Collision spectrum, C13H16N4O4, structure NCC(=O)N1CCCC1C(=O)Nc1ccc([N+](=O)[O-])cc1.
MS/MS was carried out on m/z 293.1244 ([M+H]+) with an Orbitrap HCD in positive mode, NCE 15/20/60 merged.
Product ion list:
```
mz:70.065, intensity:1.00
mz:127.086, intensity:0.72
mz:155.081, intensity:0.28
mz:236.103, intensity:0.10
mz:293.125, intensity:0.06
```
